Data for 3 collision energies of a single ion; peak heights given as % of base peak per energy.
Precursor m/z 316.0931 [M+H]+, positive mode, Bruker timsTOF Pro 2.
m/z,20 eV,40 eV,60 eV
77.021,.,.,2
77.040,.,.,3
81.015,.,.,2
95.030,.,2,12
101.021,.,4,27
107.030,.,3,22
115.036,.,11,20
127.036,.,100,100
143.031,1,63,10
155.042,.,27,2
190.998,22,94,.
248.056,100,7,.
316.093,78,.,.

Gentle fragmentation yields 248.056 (C10H12F2NO2S+) as the main ion, while stronger fragmentation makes 127.036 (C7H5F2+) the main ion.
FRAGMENTS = 248.056 C10H12F2NO2S+; 190.998 C7H5F2O2S+; 127.036 C7H5F2+; 115.036 C6H5F2+
FORMULA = C13H15F2N3O2S
SMILES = Cc1cc(F)c(S(=O)(=O)N(C)CCn2cccn2)cc1F
NAME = 2,5-difluoro-N,4-dimethyl-N-[2-(1H-pyrazol-1-yl)ethyl]benzene-1-sulfonamide
